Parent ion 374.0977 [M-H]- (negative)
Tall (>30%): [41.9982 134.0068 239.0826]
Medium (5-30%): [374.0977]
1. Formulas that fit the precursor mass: C15H22ClF4NOS (+0.8 ppm), C14H22F4NO2PS (+1.3 ppm), C13H19ClFN7OS (+1.4 ppm), C10H20ClF2N7O2S (-1.6 ppm), C21H17N3O2S (+2.2 ppm); 60 CHNOPSFCl formulas within 5 ppm
2. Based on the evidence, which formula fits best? C21H17N3O2S
3. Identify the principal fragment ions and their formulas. 239.0826 C14H11N2O2-, 134.0068 C7H4NS-, 41.9982 CNO-
4. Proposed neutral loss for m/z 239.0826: C7H5NS
5. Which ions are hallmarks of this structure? 41.9982 = cyanate
6. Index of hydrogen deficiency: 15
7. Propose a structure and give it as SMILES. O=C(NCCNC(=O)c1cccc2ccccc12)c1nc2ccccc2s1
8. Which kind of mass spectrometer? Orbitrap ID-X
9. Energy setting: NCE 15
